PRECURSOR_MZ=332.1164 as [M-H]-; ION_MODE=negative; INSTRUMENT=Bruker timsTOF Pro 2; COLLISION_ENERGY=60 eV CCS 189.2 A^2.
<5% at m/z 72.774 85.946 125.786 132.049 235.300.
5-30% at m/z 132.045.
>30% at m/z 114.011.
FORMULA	C17H20ClN3O2
SMILES	Cc1ccc(NC(=O)c2cc(Cl)cn2C)cc1C(=O)NC(C)C
